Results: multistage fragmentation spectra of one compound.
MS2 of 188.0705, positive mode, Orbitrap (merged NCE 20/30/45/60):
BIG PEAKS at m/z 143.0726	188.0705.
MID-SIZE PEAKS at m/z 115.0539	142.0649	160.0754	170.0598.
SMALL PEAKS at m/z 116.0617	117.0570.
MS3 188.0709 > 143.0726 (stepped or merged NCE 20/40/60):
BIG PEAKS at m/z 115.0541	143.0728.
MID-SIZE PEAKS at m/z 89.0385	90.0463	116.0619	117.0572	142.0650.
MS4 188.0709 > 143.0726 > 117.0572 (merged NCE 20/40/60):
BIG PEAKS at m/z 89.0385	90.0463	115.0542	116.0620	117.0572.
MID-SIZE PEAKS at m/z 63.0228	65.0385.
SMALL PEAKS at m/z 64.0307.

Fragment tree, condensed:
C11H10NO2+ -(CHO2)-> C10H9N+ -(C2H2)-> C8H7N+
ADDUCT	[M+H]+
FORMULA	C11H9NO2
NAME	2-(QUINOLIN-3-YL)ACETIC ACID
SMILES	O=C(O)Cc1cnc2ccccc2c1
